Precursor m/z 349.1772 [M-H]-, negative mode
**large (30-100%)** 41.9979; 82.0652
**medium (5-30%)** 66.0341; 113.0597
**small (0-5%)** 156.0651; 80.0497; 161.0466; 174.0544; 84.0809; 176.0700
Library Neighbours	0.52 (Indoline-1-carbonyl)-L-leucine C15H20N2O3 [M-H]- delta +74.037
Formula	C18H26N2O5
Fragments	41.9979 CNO-
Smiles	COc1cc2c(cc1OC)CN(C(=O)NC(CC(C)C)C(=O)O)CC2
Instrument	Orbitrap ID-X
Collision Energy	60% (normalized)
